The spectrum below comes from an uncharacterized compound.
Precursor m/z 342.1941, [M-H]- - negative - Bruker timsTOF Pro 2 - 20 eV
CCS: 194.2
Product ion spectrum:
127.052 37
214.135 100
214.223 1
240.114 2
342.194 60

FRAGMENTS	214.135 C13H16N3-, 127.052 C5H7N2O2-
FORMULA	C18H25N5O2
SMILES	CN(CC(N)=O)CC(=O)Nc1cc(C(C)(C)C)nn1-c1ccccc1
